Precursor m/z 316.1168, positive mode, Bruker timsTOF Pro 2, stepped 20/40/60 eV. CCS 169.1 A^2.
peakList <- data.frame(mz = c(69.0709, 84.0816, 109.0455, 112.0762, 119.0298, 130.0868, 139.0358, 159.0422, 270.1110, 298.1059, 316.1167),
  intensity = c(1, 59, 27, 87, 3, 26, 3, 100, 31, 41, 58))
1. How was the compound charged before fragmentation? [M+H]+
2. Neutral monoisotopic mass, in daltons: 315.1082
3. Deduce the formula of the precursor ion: C15H17F3NO3+
4. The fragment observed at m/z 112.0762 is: C6H10NO+
5. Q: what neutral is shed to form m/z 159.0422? C7H11NO3
6. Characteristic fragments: 84.0816 = tetrahydropyridinium (piperidine type)
7. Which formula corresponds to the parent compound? C15H16F3NO3
8. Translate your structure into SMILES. O=C(O)C1CCCN(C(=O)Cc2ccc(C(F)(F)F)cc2)C1
